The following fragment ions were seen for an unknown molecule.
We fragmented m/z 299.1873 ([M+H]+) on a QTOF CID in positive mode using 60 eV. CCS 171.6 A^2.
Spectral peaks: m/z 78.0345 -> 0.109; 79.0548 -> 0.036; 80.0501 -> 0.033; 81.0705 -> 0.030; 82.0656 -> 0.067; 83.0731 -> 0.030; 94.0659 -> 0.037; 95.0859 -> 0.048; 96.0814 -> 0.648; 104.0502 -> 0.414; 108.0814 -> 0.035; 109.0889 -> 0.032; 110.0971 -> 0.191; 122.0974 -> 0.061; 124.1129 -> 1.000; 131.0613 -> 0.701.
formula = C17H22N4O
smiles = O=C(Cc1cnn2ccccc12)NCC12CCCN1CCC2
name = N-[(hexahydro-1H-pyrrolizin-7a-yl)methyl]-2-{pyrazolo[1,5-a]pyridin-3-yl}acetamide
